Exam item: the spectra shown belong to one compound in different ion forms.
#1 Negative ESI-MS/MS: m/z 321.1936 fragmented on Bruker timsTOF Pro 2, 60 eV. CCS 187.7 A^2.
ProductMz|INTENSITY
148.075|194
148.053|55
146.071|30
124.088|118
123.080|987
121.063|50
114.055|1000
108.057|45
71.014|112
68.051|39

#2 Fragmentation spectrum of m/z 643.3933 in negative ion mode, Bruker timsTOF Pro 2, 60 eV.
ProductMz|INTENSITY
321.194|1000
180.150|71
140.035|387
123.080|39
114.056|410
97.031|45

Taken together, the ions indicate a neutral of 322.2009 from 321.1936 as [M-H]-; 322.2003 from 643.3933 as [2M-H]-.
Elemental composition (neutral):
C16H26N4O3
Which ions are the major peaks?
from the [M-H]- precursor, 148.053 C7H6N3O-, 124.088 C6H10N3-, 114.055 C5H8NO2-, 71.014 C3H3O2-, 68.051 C4H6N-
Any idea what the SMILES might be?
c1nn(CC(C)C)c(C(C)C)c1NC(=O)NC1CC(C(=O)O)C1
